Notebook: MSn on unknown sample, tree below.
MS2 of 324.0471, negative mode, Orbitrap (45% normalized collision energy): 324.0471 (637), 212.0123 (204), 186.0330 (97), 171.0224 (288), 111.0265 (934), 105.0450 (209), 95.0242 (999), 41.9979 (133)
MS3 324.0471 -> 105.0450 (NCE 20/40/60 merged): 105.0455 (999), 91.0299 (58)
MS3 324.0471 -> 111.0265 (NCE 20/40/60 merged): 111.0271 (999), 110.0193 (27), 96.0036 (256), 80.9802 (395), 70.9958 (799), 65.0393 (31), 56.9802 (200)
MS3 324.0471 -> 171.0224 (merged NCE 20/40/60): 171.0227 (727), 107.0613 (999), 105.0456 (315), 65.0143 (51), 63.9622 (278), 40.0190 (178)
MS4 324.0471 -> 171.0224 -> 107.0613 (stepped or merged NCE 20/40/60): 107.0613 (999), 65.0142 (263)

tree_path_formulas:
C13H14N3O3S2- -(C7H9NO3S2)-> C6H5N2-
C13H14N3O3S2- -(C7H7N3O3S)-> C6H7S-
C13H14N3O3S2- -(C7H7NOS)-> C6H7N2O2S- -(O2S)-> C6H7N2-
Q: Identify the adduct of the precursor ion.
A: [M-H]-
Q: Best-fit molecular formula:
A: C13H15N3O3S2
Q: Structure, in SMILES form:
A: Cc1scc(C(=O)NS(=O)(=O)c2cnc3n2CCC3)c1C
